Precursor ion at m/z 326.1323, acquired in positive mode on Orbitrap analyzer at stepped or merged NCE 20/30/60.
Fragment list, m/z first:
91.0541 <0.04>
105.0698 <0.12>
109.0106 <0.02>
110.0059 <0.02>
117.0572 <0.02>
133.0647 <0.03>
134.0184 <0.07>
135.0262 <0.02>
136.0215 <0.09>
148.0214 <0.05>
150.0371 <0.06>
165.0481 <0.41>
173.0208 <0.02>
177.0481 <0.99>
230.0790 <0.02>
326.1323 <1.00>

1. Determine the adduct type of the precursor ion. [M+H]+
2. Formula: C18H19N3OS
3. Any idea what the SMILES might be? Cn1nc(-c2cccs2)cc1CNC(=O)CCc1ccccc1
